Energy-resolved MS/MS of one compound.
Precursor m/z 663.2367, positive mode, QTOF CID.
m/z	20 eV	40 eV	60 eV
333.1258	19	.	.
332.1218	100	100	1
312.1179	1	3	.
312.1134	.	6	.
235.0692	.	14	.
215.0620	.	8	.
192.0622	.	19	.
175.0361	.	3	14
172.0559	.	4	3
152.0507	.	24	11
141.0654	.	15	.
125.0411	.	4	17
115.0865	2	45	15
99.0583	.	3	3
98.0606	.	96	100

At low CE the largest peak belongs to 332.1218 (C14H17F3N3O3+); by high CE, 98.0606 (C5H8NO+) is largest.
Question: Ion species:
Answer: [2M+H]+
Question: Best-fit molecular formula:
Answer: C14H16F3N3O3
Question: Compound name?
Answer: 1-{[2-(difluoromethoxy)-5-fluorophenyl]methyl}-3-[(3S)-1-methyl-5-oxopyrrolidin-3-yl]urea
Question: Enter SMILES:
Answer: CN1CC(NC(=O)NCc2cc(F)ccc2OC(F)F)CC1=O
